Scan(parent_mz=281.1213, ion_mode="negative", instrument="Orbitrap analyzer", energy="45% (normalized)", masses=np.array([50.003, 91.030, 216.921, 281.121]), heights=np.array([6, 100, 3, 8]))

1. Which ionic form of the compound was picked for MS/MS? [M-H]-
2. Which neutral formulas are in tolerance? C10H23ClN4OS (+1.7 ppm), C13H16F2N4O (-2.3 ppm), C8H22N6OS2 (-3.8 ppm); 10 CHNOPSFCl formulas within 5 ppm
3. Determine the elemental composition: C13H16F2N4O
4. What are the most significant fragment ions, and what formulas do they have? 91.030 C5H3N2-; 50.003 C3N-
5. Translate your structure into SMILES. N#Cc1ccc(C(=O)NC2CCN(CC(F)F)CC2)[nH]1
